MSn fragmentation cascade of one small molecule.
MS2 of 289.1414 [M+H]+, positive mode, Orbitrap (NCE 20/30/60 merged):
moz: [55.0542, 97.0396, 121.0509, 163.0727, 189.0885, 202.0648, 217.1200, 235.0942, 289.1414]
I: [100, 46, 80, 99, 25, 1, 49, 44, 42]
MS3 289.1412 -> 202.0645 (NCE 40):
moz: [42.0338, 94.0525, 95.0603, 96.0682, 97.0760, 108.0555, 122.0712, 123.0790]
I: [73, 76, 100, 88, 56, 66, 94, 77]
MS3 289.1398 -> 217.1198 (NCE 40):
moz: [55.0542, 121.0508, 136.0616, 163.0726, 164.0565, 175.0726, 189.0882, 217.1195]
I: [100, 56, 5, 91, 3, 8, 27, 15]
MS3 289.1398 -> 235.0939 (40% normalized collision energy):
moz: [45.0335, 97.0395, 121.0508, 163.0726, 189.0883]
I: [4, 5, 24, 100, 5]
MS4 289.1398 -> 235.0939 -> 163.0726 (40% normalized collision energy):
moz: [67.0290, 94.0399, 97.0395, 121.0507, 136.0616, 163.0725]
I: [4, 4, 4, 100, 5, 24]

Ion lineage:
C13H17N6O2+ -(C3H4O2)-> C10H13N6+
C13H17N6O2+ -(C4H6)-> C9H11N6O2+ -(C3H4O2)-> C6H7N6+
FORMULA	C13H16N6O2
SMILES	C(C)(OCC1CC1)C(=O)Nc1ncnn1-c1ncccn1
